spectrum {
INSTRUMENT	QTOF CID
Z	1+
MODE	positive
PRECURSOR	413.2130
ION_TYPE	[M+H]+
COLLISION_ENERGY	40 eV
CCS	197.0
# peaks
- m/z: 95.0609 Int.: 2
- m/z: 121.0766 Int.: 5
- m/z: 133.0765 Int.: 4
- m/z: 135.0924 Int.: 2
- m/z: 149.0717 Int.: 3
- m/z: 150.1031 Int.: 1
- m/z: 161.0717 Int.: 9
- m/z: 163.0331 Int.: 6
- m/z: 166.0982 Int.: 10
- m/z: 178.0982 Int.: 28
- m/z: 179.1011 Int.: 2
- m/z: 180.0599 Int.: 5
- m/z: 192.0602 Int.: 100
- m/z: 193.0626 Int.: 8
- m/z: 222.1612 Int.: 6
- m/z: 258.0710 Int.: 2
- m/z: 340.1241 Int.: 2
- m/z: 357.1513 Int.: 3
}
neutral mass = 412.2045
precursor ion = C21H29N6OS+
fragments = 192.0602 C9H10N3S+, 178.0982 C9H12N3O+, 166.0982 C8H12N3O+
formula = C21H28N6OS
rdbe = 11
groups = lactam; aniline nitrogen; thiophene; pyrazole; pyrimidine
smiles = Cc1nc(NCC2CC(=O)N(C(C)(C)C)C2c2cnn(C)c2)c2c(C)csc2n1
